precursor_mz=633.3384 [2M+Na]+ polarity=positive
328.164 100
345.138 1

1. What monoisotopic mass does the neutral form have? 305.1739
2. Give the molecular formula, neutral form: C16H23N3O3
3. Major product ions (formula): 328.164 C16H23N3NaO3+
4. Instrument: Bruker timsTOF Pro 2
5. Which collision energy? stepped 20/40/60 eV
6. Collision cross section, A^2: 250.1
